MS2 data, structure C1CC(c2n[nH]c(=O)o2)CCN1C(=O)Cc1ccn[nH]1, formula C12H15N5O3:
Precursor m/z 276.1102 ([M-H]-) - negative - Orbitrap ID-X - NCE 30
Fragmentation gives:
Dominant [over 30%]: [41.998 [CNO-]	168.077 [C7H10N3O2-]]
Intermediate [5 to 30%]: [124.051 [C5H6N3O-]]
Minor [up to 5%]: [107.025 [C5H3N2O-]	276.110 [C12H14N5O3-]]
